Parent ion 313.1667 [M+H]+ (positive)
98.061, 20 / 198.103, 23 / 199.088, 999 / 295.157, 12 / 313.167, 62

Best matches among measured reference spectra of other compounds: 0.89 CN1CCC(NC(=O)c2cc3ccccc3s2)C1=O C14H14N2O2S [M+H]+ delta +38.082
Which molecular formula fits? C17H20N4O2
Double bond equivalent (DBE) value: 10
Substructures: amide; lactam; benzene ring; pyrazole
Can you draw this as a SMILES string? Cc1ccc(C(=O)NC2(C)CCNC2=O)cc1-c1cnn(C)c1
MS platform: Bruker timsTOF Pro 2
CE: 20 eV
CCS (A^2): 182.2
